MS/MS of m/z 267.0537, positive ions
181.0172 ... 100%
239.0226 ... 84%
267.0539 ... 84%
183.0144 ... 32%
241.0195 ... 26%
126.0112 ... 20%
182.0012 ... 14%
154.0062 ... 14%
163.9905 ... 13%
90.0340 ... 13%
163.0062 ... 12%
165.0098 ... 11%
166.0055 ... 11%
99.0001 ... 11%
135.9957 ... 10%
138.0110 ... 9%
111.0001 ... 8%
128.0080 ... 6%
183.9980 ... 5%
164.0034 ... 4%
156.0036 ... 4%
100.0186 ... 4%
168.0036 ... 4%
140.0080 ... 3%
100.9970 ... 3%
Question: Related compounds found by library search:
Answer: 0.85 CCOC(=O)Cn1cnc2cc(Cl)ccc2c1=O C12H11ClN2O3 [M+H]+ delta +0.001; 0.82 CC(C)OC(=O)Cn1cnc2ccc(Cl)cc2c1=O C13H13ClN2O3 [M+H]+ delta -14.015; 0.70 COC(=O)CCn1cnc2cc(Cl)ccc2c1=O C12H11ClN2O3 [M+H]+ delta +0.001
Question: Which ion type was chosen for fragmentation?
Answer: [M+H]+
Question: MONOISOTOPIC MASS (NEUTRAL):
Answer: 266.0458
Question: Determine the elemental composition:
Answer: C12H11ClN2O3
Question: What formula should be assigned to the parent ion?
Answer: C12H12ClN2O3+
Question: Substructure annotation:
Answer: ester; benzene ring; pyrimidine; aryl chloride
Question: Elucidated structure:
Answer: CCOC(=O)Cn1cnc2ccc(Cl)cc2c1=O
Question: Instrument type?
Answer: Bruker timsTOF Pro 2
Question: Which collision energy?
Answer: 20/40/60 eV combined
Question: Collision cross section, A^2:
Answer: 158.4
